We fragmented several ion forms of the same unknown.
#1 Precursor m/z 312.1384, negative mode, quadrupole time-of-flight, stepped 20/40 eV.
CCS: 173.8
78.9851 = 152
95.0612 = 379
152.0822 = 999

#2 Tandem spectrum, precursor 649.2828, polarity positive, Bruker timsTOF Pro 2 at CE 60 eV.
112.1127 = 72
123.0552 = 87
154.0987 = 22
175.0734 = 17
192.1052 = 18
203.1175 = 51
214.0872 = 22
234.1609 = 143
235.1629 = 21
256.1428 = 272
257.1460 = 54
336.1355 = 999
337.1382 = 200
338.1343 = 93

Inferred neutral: 313.1457 from 312.1384 as [M-H]-, 313.1468 from 649.2828 as [2M+Na]+
Formula: C14H23N3O3S
Fragments: from the [M-H]- precursor, 152.0822 C7H10N3O-, 95.0612 C5H7N2-, 78.9851 CH3O2S-
Smiles: CCc1cc(C(=O)N(C)C2CCCCC2S(C)(=O)=O)[nH]n1
